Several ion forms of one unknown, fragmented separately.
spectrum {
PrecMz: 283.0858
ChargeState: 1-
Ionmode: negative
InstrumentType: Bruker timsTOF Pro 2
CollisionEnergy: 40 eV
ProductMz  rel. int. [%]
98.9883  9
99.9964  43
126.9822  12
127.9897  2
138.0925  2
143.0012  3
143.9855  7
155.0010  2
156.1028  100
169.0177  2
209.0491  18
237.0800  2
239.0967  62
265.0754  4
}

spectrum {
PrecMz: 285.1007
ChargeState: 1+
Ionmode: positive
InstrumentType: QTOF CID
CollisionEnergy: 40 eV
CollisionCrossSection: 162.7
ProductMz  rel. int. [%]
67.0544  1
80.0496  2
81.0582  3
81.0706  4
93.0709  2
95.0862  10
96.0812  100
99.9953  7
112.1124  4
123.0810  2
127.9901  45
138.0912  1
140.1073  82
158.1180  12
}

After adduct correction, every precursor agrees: 284.0931 from 283.0858 as [M-H]-, 284.0934 from 285.1007 as [M+H]+.
FORMULA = C13H17ClN2O3
FRAGMENTS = from the [M+H]+ precursor, 158.1180 C8H16NO2+, 140.1073 C8H14NO+, 127.9901 C5H3ClNO+, 96.0812 C6H10N+, 95.0862 C7H11+
SMILES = O=C(O)CCC1CCCN(C(=O)c2cc(Cl)c[nH]2)C1
